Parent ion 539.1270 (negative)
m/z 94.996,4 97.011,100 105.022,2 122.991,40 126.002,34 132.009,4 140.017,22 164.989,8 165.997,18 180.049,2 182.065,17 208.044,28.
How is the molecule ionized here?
[2M-H]-
Formula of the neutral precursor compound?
C11H14N2O4S
Which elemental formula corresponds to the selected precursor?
C22H27N4O8S2-
Fragment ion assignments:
126.002 C5H4NOS-, 122.991 C6H3OS-, 97.011 C5H5S-
Proposed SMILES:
CCCN(CC(=O)O)C(=O)c1ccc(C(N)=O)s1
Which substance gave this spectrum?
2-[1-(5-carbamoylthiophen-2-yl)-N-propylformamido]acetic acid
Instrument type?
Bruker timsTOF Pro 2
Which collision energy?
60 eV
CCS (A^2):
216.7
